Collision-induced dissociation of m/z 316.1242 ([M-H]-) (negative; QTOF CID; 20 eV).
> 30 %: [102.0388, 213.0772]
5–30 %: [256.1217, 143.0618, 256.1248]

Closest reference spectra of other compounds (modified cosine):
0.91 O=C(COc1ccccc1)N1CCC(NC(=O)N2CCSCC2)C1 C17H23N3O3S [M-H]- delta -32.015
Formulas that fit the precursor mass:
C9H18F3N5O4 (+1.2 ppm), C15H19N5OS (+1.4 ppm), C10H25FN3O3PS (-7.4 ppm); 40 CHNOPSFCl formulas within 10 ppm
Proposed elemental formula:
C15H19N5OS
Interpreted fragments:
256.1217 C13H14N5O-; 213.0772 C11H9N4O-; 102.0388 C4H8NS-
Tentative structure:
CC(NC(=O)N1CCSCC1)c1ccc(-n2cncn2)cc1
Which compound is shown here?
N-{1-[4-(1H-1,2,4-triazol-1-yl)phenyl]ethyl}thiomorpholine-4-carboxamide
